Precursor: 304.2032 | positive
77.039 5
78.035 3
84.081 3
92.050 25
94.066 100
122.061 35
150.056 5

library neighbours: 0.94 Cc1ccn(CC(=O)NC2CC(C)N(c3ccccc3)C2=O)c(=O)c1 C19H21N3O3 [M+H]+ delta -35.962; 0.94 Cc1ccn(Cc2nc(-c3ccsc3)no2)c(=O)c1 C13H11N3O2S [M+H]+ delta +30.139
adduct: [M+H]+
formula: C17H25N3O2
fragments: 150.056 C8H8NO2+; 122.061 C7H8NO+; 94.066 C6H8N+; 92.050 C6H6N+; 78.035 C5H4N+; 77.039 C6H5+
diagnostic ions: 84.081 = tetrahydropyridinium (piperidine type)
rdbe: 7
groups: amide; secondary amine; pyridine; piperidine; pyrrolidine
smiles: Cc1ccn(CC(=O)N2CCCCC2C2CCNC2)c(=O)c1
name: 4-methyl-1-{2-oxo-2-[2-(pyrrolidin-3-yl)piperidin-1-yl]ethyl}-1,2-dihydropyridin-2-one
instrument: Bruker timsTOF Pro 2
collision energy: 60 eV
